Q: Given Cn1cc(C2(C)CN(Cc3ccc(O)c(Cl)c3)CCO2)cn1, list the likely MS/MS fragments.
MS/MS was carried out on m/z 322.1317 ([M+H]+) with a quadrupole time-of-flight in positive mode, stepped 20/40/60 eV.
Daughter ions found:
322.132;19% "C16H21ClN3O2+", 240.079;15% "C12H15ClNO2+", 182.130;45% "C9H16N3O+", 141.011;100% "C7H6ClO+", 139.087;2% "C7H11N2O+", 137.096;3%, 105.034;4% "C7H5O+", 100.076;8% "C5H10NO+", 77.040;6% "C6H5+"
CCS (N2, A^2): 174.6
